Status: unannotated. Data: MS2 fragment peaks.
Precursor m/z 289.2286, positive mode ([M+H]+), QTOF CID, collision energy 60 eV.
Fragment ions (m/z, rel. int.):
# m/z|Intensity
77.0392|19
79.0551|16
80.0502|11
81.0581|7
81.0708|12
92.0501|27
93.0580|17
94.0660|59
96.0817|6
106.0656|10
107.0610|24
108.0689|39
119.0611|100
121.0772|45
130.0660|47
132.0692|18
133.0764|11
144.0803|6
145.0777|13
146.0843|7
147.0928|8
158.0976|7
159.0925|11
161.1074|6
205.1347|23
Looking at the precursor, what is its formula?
C18H29N2O+
Give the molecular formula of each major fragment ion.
205.1347 C12H17N2O+, 130.0660 C9H8N+, 121.0772 C7H9N2+, 119.0611 C7H7N2+, 108.0689 C6H8N2+, 107.0610 C6H7N2+, 94.0660 C6H8N+, 92.0501 C6H6N+
Are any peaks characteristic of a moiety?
77.0392 = phenyl
State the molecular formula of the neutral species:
C18H28N2O
Substructures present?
alcohol, aniline nitrogen, benzene ring, piperidine
Translate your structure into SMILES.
CC(Nc1ccccc1N1CCC(CO)CC1)C1CCC1
Best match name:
(1-{2-[(1-cyclobutylethyl)amino]phenyl}piperidin-4-yl)methanol
